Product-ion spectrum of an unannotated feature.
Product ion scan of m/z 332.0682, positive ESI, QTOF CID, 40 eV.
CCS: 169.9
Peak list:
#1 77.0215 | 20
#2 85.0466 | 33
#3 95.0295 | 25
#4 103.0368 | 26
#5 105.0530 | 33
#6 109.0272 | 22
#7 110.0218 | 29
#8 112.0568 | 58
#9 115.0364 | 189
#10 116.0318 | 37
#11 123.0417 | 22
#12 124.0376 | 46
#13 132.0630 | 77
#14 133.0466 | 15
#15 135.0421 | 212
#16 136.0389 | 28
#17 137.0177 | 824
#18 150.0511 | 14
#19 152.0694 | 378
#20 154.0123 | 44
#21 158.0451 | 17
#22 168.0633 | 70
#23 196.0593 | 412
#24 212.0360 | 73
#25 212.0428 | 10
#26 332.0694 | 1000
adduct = [M+H]+
formula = C13H12F3N3O2S
groups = amide, alcohol, pyridine, piperidine, thiazole, trifluoromethyl
smiles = O=C(c1nc2cnccc2s1)N1CCCC(O)(C(F)(F)F)C1
